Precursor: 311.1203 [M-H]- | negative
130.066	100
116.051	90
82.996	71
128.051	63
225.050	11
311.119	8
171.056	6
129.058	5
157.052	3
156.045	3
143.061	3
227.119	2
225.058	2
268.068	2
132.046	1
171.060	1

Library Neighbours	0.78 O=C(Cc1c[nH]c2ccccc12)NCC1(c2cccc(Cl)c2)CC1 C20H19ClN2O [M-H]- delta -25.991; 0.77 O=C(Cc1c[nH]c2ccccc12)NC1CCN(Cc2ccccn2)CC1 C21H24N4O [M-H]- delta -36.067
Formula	C18H20N2OS
Fragments	171.056 C10H7N2O-, 130.066 C9H8N-, 128.051 C9H6N-, 116.051 C8H6N-, 82.996 C4H3S-
Smiles	CC(C)C(NC(=O)Cc1c[nH]c2ccccc12)c1cccs1
Instrument	Bruker timsTOF Pro 2
Collision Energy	40 eV
Ccs	172.9
